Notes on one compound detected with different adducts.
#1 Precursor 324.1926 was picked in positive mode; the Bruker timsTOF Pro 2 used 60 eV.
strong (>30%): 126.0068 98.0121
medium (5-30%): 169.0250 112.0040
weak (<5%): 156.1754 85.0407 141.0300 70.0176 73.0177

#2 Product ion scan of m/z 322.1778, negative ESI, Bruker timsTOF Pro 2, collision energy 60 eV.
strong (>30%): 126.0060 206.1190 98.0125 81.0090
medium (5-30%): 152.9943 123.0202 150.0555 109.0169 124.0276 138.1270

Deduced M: 323.1853 from 324.1926 as [M+H]+, 323.1851 from 322.1778 as [M-H]-.
Assigned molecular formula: C16H25N3O4
What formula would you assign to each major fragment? from the [M+H]+ precursor, 169.0250 C6H5N2O4+, 156.1754 C10H22N+, 126.0068 C4H2N2O3+, 112.0040 C4H2NO3+, 98.0121 C3H2N2O2+
Best-matching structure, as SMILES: COc1c(C(=O)N2CCC(C)(C)CC(C)(C)C2)[nH]c(=O)[nH]c1=O
